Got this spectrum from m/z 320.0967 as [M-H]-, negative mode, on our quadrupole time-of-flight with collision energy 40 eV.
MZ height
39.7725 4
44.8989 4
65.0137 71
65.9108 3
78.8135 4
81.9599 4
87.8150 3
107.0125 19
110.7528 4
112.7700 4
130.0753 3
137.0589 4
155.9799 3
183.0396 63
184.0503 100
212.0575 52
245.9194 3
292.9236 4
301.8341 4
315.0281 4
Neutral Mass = 321.1037
Precursor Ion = C14H12F2N5O2-
Fragments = 212.0575 C10H6N5O-
Formula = C14H13F2N5O2
Rdbe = 10
Groups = alcohol; benzene ring; pyrimidine
Smiles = CC(O)(Cn1cnc2c(nnn2-c2ccccc2)c1=O)C(F)F
Name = 6-(3,3-difluoro-2-hydroxy-2-methylpropyl)-3-phenyl-3H,6H,7H-[1,2,3]triazolo[4,5-d]pyrimidin-7-one
